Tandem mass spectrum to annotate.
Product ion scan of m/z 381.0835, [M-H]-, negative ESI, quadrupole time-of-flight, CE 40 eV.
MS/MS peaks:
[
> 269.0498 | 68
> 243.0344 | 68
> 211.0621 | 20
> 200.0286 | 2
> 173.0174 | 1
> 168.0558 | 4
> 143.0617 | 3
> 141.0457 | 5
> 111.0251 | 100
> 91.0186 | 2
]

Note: [M-H]- assumed; M = 381.0835 + 1.0073 = 382.0908 Da.
Mass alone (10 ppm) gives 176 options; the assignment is C19H15FN4O2S, error +2.1 ppm, RDBE 14.
Here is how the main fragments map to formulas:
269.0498 C13H9N4OS-, loss of C6H5FO
243.0344 C11H7N4OS-, loss of C8H7FO
211.0621 C11H7N4O-, loss of C8H7FOS
111.0251 C6H4FO-, loss of C13H10N4OS
Structural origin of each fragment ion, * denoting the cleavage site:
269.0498 *CCSc1nc2c(cnn2-c2ccccc2)c(=O)[nH]1
243.0344 *Sc1nc2c(cnn2-c2ccccc2)c(=O)[nH]1
211.0621 *c1nc2c(cnn2-c2ccccc2)c(=O)[nH]1
111.0251 *Oc1ccc(F)cc1
Correct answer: O=c1[nH]c(SCCOc2ccc(F)cc2)nc2c1cnn2-c1ccccc1 with formula C19H15FN4O2S
